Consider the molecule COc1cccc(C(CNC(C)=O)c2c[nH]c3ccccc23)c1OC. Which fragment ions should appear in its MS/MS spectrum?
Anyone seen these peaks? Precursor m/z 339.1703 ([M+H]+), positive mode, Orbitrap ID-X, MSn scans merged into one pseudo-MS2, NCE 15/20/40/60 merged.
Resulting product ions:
#mass/charge,INTENSITY
91.054,0.07
95.049,0.06
103.054,0.05
106.065,0.06
117.057,0.07
130.065,0.13
133.052,0.17
134.060,0.18
148.076,0.25
149.083,0.17
151.075,0.13
159.092,0.06
165.078,0.11
180.102,1.00
222.113,0.60
280.133,0.19
